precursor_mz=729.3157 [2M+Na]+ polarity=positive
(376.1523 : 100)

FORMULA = C21H23NO4
FRAGMENTS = 376.1523 C21H23NNaO4+
RDBE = 11
INSTRUMENT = Bruker timsTOF Pro 2
COLLISION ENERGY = 20 eV
CCS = 265.4
